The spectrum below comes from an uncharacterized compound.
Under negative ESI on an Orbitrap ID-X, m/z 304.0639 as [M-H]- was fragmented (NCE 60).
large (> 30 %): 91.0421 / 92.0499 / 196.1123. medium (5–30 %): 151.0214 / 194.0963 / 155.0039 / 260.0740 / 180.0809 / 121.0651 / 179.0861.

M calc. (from [M-H]-): 304.0639 + 1.0073 = 305.0712 Da
Even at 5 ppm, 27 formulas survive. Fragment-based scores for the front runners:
C9H16N5O3PS +0.1 ppm, 79%
C10H16ClN5O2S -0.5 ppm, 79%
C16H16FNS2 +1.2 ppm, 80%
C6H14F3N7S2 +2.5 ppm, 80%
C15H15NO4S -3.3 ppm, 100%
m/z 151.0214 unexplained by C16H16FNS2; explained by C15H15NO4S as C8H7OS-.
Scoring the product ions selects C15H15NO4S (mass error -3.3 ppm, RDBE 9).
Which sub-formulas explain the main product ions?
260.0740 C14H14NO2S-, loss of carbon dioxide (CO2)
155.0039 C6H5NO2S-, loss of C9H9O2
151.0214 C8H7OS-, loss of C7H7NO3
92.0499 C6H6N-, loss of C9H8O4S
91.0421 C6H5N-, loss of C9H9O4S
Substructure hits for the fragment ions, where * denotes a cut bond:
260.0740 *c1ccccc1NS(=O)(=O)c1cc(C)ccc1C
155.0039 *c1ccccc1NS(*)(=O)=O
92.0499 *Nc1ccccc1*
91.0421 *Nc1ccccc1*
It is 2-(2,5-Dimethyl-benzenesulfonylamino)-benzoic acid, C15H15NO4S; SMILES string Cc1ccc(C)c(S(=O)(=O)Nc2ccccc2C(=O)O)c1.
Some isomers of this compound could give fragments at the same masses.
